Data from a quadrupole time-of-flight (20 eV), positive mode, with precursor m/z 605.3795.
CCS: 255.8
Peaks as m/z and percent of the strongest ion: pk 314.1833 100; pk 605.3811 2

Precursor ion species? [2M+Na]+
Write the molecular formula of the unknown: C16H25N3O2
Note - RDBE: 6
